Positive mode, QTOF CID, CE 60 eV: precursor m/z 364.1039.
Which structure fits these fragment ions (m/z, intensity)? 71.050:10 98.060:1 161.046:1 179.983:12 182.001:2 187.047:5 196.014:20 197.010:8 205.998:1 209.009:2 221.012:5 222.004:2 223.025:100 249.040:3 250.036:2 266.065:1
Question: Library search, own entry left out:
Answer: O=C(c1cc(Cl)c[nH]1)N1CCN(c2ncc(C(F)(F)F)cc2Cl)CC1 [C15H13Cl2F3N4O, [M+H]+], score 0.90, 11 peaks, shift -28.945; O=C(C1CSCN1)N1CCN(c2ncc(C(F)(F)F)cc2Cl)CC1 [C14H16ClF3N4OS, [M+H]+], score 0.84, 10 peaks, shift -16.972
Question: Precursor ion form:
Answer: [M+H]+
Question: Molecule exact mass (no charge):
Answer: 363.0961
Question: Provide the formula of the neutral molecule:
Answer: C15H17ClF3N3O2
Question: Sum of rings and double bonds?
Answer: 7
Question: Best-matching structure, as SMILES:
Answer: O=C(C1CCCO1)N1CCN(c2ncc(C(F)(F)F)cc2Cl)CC1
Question: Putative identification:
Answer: 1-[3-chloro-5-(trifluoromethyl)pyridin-2-yl]-4-(oxolane-2-carbonyl)piperazine
